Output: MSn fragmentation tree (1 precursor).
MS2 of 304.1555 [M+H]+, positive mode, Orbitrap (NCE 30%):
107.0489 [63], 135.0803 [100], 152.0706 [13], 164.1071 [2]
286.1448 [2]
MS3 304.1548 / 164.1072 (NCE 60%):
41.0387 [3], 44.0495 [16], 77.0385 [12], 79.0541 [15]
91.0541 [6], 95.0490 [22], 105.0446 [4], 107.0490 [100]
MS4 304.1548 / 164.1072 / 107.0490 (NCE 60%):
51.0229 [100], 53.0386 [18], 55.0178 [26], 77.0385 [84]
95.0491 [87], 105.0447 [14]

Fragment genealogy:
C17H22NO4+, minus C7H8O3 gives C10H14NO+, minus C3H7N gives C7H7O+
{"formula": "C17H21NO4", "smiles": "CC(Cc1ccc(O)cc1)NCC(O)c1cc(O)cc(O)c1", "name": "fenoterol"}
